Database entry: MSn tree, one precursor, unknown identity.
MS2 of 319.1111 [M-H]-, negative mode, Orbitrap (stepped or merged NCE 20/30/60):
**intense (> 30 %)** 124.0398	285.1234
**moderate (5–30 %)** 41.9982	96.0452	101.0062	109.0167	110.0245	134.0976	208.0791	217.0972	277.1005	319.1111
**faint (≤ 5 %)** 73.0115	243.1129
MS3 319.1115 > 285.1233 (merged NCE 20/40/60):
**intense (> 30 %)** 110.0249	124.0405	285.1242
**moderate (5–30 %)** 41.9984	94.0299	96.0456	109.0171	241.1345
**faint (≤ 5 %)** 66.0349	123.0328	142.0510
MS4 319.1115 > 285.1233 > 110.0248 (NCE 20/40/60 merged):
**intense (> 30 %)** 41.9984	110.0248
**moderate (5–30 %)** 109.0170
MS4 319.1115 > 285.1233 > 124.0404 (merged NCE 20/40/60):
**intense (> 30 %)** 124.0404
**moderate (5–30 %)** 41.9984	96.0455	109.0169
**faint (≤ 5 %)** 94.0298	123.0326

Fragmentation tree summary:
C16H19N2O3S- -(H2S)-> C16H17N2O3- -(C11H13NO)-> C5H4NO2-
C16H19N2O3S- -(H2S)-> C16H17N2O3- -(C10H11NO)-> C6H6NO2-
What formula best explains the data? C16H20N2O3S. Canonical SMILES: Cc1cc(C)c(NC(=O)CN2C(=O)CSC(C)C2=O)c(C)c1.
